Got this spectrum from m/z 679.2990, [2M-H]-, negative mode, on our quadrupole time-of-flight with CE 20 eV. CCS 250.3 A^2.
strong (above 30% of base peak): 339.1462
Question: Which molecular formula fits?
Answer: C18H20N4O3
Question: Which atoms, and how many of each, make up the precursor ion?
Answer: C36H39N8O6-
